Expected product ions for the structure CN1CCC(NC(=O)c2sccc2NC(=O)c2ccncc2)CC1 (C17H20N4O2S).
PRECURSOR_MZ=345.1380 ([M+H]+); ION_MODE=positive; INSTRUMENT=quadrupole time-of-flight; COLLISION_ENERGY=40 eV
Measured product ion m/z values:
78.0353 = 3 "C5H4N+"
98.0973 = 17 "C6H12N+"
106.0296 = 22 "C6H4NO+"
126.9855 = 2
141.1029 = 2 "C7H13N2O+"
203.0276 = 2 "C10H7N2OS+"
231.0227 = 100 "C11H7N2O2S+"
Ion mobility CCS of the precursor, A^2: 248.8
